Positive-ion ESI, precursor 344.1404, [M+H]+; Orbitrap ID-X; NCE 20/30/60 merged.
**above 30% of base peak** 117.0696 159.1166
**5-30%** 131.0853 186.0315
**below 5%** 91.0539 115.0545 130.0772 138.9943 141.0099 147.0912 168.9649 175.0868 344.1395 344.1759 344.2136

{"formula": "C20H22ClNO2", "name": "2-(4-chlorophenoxy)-N-[1-(5,6,7,8-tetrahydro-2-naphthalenyl)ethyl]acetamide", "smiles": "CC(NC(=O)COc1ccc(Cl)cc1)c1ccc2c(c1)CCCC2"}
